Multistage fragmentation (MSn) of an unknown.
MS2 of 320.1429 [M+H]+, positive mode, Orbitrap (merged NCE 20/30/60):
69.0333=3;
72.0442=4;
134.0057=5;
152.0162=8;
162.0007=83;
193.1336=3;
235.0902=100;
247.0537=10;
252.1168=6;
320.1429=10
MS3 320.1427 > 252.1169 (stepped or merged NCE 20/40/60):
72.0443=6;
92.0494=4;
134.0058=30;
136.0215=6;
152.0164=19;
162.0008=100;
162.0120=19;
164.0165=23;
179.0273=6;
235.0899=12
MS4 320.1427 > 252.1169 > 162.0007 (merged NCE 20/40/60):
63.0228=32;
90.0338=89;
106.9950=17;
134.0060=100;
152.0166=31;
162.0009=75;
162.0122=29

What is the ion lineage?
C16H22N3O2S+ -(C4H4O)-> C12H18N3OS+ -(C4H14N2)-> C8H4NOS+
formula: C16H21N3O2S
smiles: CCN(CC)C(=O)c1cccc(NC(=S)NC(=O)C2CC2)c1
